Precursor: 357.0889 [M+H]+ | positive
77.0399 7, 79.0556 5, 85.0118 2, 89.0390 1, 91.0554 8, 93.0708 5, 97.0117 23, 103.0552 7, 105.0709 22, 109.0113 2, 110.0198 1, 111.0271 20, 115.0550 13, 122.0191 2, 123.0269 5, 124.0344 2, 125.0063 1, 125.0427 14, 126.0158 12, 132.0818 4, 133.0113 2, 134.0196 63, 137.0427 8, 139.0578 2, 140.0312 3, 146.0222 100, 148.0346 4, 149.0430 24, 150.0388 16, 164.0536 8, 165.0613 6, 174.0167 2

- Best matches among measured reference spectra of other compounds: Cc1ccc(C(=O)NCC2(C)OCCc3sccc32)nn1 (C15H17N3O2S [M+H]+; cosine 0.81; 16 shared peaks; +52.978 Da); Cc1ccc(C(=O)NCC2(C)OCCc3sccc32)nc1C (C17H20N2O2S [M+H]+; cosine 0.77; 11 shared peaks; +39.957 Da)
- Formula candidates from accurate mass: C16H15F3N2O2S (+2.8 ppm), C12H21ClF4O3S (-5.6 ppm), C8H15Cl2FN10O (+7.0 ppm), C14H15F2N4O3P (-9.4 ppm), C15H15ClF2N4O2 (-9.9 ppm); 133 CHNOPSFCl formulas within 10 ppm
- Neutral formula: C16H15F3N2O2S
- What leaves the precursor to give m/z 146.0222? C10H13NO2S
- Canonical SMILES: c1ccnc(C(=O)NCC2(C)OCCc3sccc32)c1C(F)(F)F
- Instrument: Bruker timsTOF Pro 2
- Which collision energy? 60 eV
- CCS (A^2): 169.8
